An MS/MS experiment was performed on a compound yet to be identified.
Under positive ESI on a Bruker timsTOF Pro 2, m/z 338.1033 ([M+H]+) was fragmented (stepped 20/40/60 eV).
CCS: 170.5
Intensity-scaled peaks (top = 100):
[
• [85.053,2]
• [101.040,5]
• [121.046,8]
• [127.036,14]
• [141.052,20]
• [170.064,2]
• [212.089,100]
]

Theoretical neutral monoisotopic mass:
337.0948
Precursor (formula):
C17H18F2NO2S+
Which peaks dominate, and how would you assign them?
212.089 C11H12F2NO+; 141.052 C8H7F2+; 127.036 C7H5F2+
Ion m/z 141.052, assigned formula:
C8H7F2+
Which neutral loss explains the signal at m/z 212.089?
C6H6OS
Elemental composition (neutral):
C17H17F2NO2S
Anyone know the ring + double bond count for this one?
9
Groups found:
amide; benzene ring; aryl fluoride
Inferred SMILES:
O=C(CCc1cc(F)ccc1F)NCCS(=O)c1ccccc1
Common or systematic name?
N-[2-(benzenesulfinyl)ethyl]-3-(2,5-difluorophenyl)propanamide
